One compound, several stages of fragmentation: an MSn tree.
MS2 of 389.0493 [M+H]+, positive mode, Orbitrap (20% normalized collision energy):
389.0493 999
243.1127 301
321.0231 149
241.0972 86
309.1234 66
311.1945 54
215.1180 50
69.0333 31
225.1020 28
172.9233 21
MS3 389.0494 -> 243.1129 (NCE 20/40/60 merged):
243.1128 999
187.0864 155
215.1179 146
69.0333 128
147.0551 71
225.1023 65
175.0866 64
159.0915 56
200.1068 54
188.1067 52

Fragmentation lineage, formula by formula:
C18H18BrN2O3+ -(C4H3BrO)-> C14H15N2O2+
Question: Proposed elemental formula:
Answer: C18H17BrN2O3
Question: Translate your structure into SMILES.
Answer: O=C(Nc1ccc2c(c1)N(C(=O)C1CC1)CCC2)c1ccc(Br)o1
